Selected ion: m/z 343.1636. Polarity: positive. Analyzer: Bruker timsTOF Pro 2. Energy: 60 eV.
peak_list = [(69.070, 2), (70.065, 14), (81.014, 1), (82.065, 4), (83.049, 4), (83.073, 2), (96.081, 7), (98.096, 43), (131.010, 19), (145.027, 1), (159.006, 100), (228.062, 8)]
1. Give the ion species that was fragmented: [M+H]+
2. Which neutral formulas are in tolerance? C17H21F3N2O2 (+2.4 ppm), C12H22ClF3N6 (+4.9 ppm), C12H22N8O2S (-6.8 ppm), C15H29F2O2PS (-9.0 ppm), C17H27O5P (-9.6 ppm); 55 CHNOPSFCl formulas within 10 ppm
3. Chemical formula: C17H21F3N2O2
4. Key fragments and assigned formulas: 159.006 C7H2F3O+, 131.010 C6H2F3+, 98.096 C6H12N+, 96.081 C6H10N+, 70.065 C4H8N+
5. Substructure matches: amide; tertiary amine; benzene ring; piperidine; aryl fluoride
6. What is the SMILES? O=C(NC1CCN(CC2CCOC2)CC1)c1cc(F)c(F)c(F)c1
